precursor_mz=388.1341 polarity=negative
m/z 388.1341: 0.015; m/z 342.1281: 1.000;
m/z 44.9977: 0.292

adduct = [M+HCOO]-
formula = C18H21N3O2S
groups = amide; pyridine; piperidine; thiophene
smiles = CC(=O)N1CCC(C(=O)NCc2ccnc(-c3cccs3)c2)CC1
instrument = Orbitrap ID-X
collision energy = NCE 15
